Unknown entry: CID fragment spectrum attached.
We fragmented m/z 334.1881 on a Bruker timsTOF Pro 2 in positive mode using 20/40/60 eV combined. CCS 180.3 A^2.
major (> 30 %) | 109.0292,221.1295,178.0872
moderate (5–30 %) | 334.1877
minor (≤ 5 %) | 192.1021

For [M+H]+ the neutral molecule weighs 334.1881 - 1.0073 = 333.1808.
Against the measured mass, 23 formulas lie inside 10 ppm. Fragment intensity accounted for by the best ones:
C16H23N5O3 +2.2 ppm, 100%
C13H27ClF3N3O +4.0 ppm, 100%
C11H24ClN9O +4.8 ppm, 100%
C10H24N9O2P +5.3 ppm, 100%
Equal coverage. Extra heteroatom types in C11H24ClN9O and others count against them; C16H23N5O3 stands (+2.2 ppm, RDBE 8).
Main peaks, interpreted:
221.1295 C12H17N2O2+, loss of C4H7N3O
178.0872 C10H12NO2+, loss of C6H12N4O
109.0292 C6H5O2+, loss of C10H19N5O
Substructure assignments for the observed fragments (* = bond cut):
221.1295 *CN1CCC(NC(=O)c2ccoc2C)CC1
109.0292 *C(=O)c1ccoc1C
The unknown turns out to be N-(1-{[3-(dimethylamino)-1,2,4-oxadiazol-5-yl]methyl}piperidin-4-yl)-2-methylfuran-3-carboxamide; its formula is C16H23N5O3 and its SMILES is c1(N(C)C)noc(CN2CCC(NC(=O)c3ccoc3C)CC2)n1.
